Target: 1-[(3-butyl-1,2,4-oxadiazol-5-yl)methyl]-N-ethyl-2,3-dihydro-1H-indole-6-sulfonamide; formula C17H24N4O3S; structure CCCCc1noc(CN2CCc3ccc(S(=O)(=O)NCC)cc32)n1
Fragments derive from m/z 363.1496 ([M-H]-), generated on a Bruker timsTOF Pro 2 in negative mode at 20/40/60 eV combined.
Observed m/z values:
high [30-100%] | 237.0710, 363.1504
mid [5-30%] | 63.9651, 116.0466, 116.0529, 117.0569, 144.0462, 237.0670, 264.0784, 264.0816
low [0-5%] | 117.0516, 134.0655, 153.0455, 280.0703, 280.0802
